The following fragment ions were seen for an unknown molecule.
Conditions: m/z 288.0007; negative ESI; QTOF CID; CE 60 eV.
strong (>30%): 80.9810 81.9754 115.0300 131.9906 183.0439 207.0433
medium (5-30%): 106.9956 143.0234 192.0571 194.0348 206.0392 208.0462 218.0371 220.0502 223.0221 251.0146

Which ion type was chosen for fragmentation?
[M-H]-
Top-ranked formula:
C13H8ClN3OS
Which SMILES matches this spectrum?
Clc1ccc(C=Cc2nc3cnccc3c(=O)[nH]2)s1
